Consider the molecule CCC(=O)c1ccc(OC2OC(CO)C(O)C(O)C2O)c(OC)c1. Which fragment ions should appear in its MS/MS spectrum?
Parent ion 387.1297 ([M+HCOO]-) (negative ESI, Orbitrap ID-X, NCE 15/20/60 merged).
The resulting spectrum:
(44.998 | 77.3) [CHO2-]
(164.047 | 46.9) [C9H8O3-]
(179.071 | 100.0) [C10H11O3-]
(207.050 | 7.3)
(387.129 | 10.1)
